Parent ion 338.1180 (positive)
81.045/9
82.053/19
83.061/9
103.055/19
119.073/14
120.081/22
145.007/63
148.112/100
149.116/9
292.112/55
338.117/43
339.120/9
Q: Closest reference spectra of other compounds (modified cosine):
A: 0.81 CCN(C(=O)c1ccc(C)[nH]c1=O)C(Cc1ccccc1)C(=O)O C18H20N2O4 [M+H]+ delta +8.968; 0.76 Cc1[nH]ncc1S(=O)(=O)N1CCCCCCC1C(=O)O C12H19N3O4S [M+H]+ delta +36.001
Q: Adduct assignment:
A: [M+H]+
Q: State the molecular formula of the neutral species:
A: C15H19N3O4S
Q: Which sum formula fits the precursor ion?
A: C15H20N3O4S+
Q: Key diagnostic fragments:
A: 120.081 = phenylalanine immonium
Q: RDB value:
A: 8
Q: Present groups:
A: carboxylic acid; sulfonamide; benzene ring; pyrazole
Q: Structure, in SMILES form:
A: CCN(C(Cc1ccccc1)C(=O)O)S(=O)(=O)c1cnn(C)c1
Q: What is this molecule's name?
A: 2-(N-ethyl-1-methyl-1H-pyrazole-4-sulfonamido)-3-phenylpropanoic acid
Q: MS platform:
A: Bruker timsTOF Pro 2
Q: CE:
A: stepped 20/40/60 eV
Q: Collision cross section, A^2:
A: 257.1
